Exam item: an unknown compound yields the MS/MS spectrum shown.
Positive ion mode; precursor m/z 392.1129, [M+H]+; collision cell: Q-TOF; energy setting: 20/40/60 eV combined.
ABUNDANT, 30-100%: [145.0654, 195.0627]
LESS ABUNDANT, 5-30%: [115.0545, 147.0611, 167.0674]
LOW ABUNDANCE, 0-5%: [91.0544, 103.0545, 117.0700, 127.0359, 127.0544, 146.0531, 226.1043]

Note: [M+H]+ assumed; M = 392.1129 - 1.0073 = 391.1056 Da.
Accurate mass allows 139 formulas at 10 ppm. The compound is C20H19F2NO3S (+0.6 ppm, 11 rings plus double bonds).
Top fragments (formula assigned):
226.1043 C12H14F2NO+, loss of C8H6O2S
195.0627 C11H9F2O+, loss of C9H11NO2S
167.0674 C10H9F2+, loss of C10H11NO3S
146.0531 C10H7F+, loss of C10H13FNO3S
127.0544 C10H7+, loss of C10H13F2NO3S
117.0700 C9H9+, loss of C11H11F2NO3S
115.0545 C9H7+, loss of C11H13F2NO3S
103.0545 C8H7+, loss of C12H13F2NO3S
Parts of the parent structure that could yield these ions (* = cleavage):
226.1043 *N(C)C(=O)c1ccc(C2(C)CC2(F)F)cc1
195.0627 *C(=O)c1ccc(C2(C)CC2(F)F)cc1
167.0674 *c1ccc(C2(C)CC2(F)F)cc1
Confirmed: CN(C(=O)c1ccc(C2(C)CC2(F)F)cc1)C1CS(=O)(=O)c2ccccc21 (C20H19F2NO3S).
